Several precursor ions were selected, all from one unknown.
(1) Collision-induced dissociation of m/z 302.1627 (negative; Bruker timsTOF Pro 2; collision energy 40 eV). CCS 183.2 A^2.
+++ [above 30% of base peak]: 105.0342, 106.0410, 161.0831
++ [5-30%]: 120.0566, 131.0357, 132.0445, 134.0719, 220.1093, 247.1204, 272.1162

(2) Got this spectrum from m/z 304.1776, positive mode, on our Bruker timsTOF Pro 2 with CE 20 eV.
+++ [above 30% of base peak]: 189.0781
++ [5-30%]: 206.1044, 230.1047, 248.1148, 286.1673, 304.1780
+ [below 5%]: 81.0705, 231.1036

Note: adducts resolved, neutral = 303.1700 from 302.1627 as [M-H]-, 303.1703 from 304.1776 as [M+H]+.
formula	C15H21N5O2
fragments	from the [M-H]- precursor, 161.0831 C8H9N4-, 134.0719 C7H8N3-, 131.0357 C6H3N4-, 120.0566 C6H6N3-, 106.0410 C5H4N3-
name	N-(5,5-dimethyloxolan-3-yl)-1'-ethyl-1H,1'H-[3,4'-bipyrazole]-4-carboxamide
smiles	CCn1cc(-c2n[nH]cc2C(=O)NC2COC(C)(C)C2)cn1
